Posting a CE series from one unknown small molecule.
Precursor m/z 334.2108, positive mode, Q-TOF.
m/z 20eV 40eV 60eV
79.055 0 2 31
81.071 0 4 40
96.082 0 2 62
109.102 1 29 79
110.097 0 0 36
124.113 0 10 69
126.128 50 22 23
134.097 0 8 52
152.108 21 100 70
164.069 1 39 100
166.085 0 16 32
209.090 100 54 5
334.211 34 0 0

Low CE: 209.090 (C8H12F3N2O+) most intense. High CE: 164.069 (C7H9F3N+) most intense.
{"adduct": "[M+H]+", "fragments": "209.090 C8H12F3N2O+; 166.085 C7H11F3N+; 164.069 C7H9F3N+; 152.108 C9H14NO+; 126.128 C8H16N+; 124.113 C8H14N+; 110.097 C7H12N+; 109.102 C8H13+", "formula": "C16H26F3N3O", "smiles": "O=C(NCC1CCN(CC(F)(F)F)C1)N1CCCC2CCCC21"}
